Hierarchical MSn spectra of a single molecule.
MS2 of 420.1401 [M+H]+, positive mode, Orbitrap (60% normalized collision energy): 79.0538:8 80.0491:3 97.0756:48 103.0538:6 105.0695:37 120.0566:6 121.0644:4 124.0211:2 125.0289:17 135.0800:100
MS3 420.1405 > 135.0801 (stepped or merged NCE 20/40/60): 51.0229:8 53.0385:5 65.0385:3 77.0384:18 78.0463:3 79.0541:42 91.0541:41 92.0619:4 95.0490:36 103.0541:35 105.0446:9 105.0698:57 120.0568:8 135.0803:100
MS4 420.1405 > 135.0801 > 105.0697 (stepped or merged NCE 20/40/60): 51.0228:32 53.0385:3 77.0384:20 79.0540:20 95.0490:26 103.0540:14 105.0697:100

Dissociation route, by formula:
C20H26N3O3S2+ -(C11H15N3O2S2)-> C9H11O+ -(CH2O)-> C8H9+
{"formula": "C20H25N3O3S2", "smiles": "O(C)c1ccc(CCS(=O)(=O)NCC(c2ccsc2)n2nc(C)cc2C)cc1"}
